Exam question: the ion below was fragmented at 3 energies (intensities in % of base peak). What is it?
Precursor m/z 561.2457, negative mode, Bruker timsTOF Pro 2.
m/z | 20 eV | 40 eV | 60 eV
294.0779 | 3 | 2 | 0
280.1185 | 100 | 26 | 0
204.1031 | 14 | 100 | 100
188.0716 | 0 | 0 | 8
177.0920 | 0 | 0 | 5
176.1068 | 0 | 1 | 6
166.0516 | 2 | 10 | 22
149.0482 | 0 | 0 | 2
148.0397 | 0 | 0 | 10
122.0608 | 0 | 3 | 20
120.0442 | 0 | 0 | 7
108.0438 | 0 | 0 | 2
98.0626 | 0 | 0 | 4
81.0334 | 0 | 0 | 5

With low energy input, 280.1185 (C14H18NO5-) is the prominent product ion; with high energy input, 204.1031 (C12H14NO2-) is.
- What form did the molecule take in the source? [2M-H]-
- Annotate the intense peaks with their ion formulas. 280.1185 C14H18NO5-, 204.1031 C12H14NO2-, 166.0516 C8H8NO3-, 122.0608 C7H8NO-
- Molecular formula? C14H19NO5
- What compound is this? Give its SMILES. COC(C)(C)CC(=O)N1CCc2occc2C1C(=O)O
